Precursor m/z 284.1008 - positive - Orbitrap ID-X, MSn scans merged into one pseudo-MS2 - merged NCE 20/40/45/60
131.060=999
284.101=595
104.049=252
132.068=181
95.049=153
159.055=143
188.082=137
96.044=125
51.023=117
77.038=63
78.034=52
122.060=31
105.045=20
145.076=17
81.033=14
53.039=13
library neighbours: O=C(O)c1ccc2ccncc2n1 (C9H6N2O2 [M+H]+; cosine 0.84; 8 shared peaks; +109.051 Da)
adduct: [M+H]+
neutral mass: 283.0932
formula: C13H12F3N3O
groups: amide, pyridine, trifluoromethyl
smiles: O=C(Cc1c[nH]c2ncccc12)N1CC(C(F)(F)F)C1
